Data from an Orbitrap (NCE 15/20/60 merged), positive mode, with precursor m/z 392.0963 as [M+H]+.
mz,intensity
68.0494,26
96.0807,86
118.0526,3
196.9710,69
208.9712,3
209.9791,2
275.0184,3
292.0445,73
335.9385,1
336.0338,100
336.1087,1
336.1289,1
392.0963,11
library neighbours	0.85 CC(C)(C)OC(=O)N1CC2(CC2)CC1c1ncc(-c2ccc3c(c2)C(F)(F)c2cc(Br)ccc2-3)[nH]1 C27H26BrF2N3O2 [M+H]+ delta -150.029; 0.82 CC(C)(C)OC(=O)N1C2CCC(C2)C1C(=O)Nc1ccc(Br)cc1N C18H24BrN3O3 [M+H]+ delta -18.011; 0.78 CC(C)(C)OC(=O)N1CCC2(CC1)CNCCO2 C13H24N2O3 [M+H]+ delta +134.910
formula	C18H22BrN3O2
precursor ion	C18H23BrN3O2+
fragments	336.0338 C14H15BrN3O2+, 292.0445 C13H15BrN3+, 196.9710 C7H6BrN2+, 96.0807 C6H10N+, 68.0494 C4H6N+
neutral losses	C4H8 (butene) to 336.0338, C5H8O2 (a Boc group, as isobutene + CO2) to 292.0445
rdbe	9
smiles	CC(C)(C)OC(=O)N1C2CCC(C2)C1c1nc2ccc(Br)cc2[nH]1
